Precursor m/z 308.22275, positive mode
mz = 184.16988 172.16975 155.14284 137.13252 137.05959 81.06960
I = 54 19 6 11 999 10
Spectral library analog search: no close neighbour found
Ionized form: [M+H]+
Formula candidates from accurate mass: C11H29N7OS (+0.1 ppm), C15H30FNO4 (-1.3 ppm), C18H29NO3 (+2.4 ppm), C16H31F2NS (+3.1 ppm)
Deduce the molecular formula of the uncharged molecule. C18H29NO3
Formula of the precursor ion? C18H30NO3+
Interpreted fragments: 184.16988 C11H22NO+, 137.05959 C8H9O2+
Likely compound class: Benzenoids > Phenols > Methoxyphenols
Predicted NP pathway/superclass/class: Alkaloids; Pseudoalkaloids; Capsaicins and Capsaicinoids
Substructures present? amide, phenol, methoxy, benzene ring
Structure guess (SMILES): c1c(CNC(=O)CCCCCCC(C)C)ccc(O)c1OC
Which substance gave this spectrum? Dihydrocapsaicin
Which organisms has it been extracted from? Capsicum annuum, Capsicum pubescens
Instrument: Orbitrap ID-X
Which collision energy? NCE 20
